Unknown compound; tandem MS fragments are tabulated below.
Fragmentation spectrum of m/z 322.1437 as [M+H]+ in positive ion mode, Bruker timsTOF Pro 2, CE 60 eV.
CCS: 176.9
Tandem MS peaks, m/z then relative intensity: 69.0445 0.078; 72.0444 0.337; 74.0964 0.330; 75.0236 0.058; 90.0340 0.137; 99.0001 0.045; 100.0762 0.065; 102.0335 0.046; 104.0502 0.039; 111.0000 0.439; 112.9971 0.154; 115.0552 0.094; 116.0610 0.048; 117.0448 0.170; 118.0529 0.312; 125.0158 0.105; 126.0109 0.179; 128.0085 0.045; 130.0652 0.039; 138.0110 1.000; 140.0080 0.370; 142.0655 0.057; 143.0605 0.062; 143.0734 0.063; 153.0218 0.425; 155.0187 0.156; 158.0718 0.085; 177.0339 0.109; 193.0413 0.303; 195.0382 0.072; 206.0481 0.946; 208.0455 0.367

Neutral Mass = 321.1356
Precursor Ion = C15H21ClN5O+
Fragments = 206.0481 C10H9ClN3+; 158.0718 C9H8N3+; 125.0158 C7H6Cl+; 111.0000 C6H4Cl+; 100.0762 C5H10NO+; 74.0964 C4H12N+; 72.0444 C3H6NO+; 69.0445 C3H5N2+
Diagnostic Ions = 125.0158 = chlorobenzyl
Formula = C15H20ClN5O
Rdbe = 8
Groups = urea; benzene ring; aryl chloride
Smiles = c1(Cl)ccc(-c2n[nH]c(CCNC(=O)N(CC)CC)n2)cc1
